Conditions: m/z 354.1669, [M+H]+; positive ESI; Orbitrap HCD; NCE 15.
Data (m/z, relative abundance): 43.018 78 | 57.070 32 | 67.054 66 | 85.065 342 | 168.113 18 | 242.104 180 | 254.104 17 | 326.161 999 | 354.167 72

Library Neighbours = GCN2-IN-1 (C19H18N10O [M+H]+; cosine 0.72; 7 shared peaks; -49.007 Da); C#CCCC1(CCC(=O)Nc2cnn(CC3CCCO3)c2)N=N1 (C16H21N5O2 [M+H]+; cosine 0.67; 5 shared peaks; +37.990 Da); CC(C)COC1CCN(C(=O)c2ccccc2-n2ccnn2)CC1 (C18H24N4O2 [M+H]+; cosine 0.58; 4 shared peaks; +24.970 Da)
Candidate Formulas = C14H23ClF3N5 (+0.6 ppm), C17H19N7O2 (-1.1 ppm), C19H28ClNOS (+4.6 ppm); 27 CHNOPSFCl formulas within 5 ppm
Formula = C17H19N7O2
Smiles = C1CCC(Cn2cc(NC(=O)Cc3ccc(-n4cnnn4)cc3)cn2)O1
